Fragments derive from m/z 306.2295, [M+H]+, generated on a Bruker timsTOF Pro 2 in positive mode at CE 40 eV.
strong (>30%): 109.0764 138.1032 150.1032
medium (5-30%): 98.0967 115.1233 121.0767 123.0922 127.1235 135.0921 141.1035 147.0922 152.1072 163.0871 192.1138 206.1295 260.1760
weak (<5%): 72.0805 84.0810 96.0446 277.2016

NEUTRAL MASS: 305.2216
PRECURSOR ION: C16H28N5O+
FRAGMENTS: 206.1295 C11H16N3O+; 163.0871 C9H11N2O+; 150.1032 C8H12N3+; 138.1032 C7H12N3+; 135.0921 C8H11N2+; 123.0922 C7H11N2+; 115.1233 C6H15N2+; 109.0764 C6H9N2+
FORMULA: C16H27N5O
RDBE: 6
GROUPS: amide; secondary amine; piperazine; pyrrolidine; pyrazole
SMILES: n1cc(C2CNCC2C(=O)N2CCNC(C)(C)C2)c(C)n1C
